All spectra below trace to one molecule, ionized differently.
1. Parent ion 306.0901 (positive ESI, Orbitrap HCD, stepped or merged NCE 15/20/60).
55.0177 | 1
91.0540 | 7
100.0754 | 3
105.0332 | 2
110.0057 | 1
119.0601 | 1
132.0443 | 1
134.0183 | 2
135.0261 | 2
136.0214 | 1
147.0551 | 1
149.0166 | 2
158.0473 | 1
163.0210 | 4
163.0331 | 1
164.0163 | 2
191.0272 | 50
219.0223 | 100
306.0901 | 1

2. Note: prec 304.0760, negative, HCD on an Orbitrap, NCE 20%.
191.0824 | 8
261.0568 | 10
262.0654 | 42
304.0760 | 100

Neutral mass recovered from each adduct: 305.0828 from 306.0901 as [M+H]+, 305.0833 from 304.0760 as [M-H]-.
{"formula": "C14H15N3O3S", "fragments": "from the [M+H]+ precursor, 219.0223 C10H7N2O2S+, 191.0272 C9H7N2OS+, 100.0754 C5H10NO+", "smiles": "O=C(CSc1ccc(-c2ccco2)nn1)N1CCOCC1"}
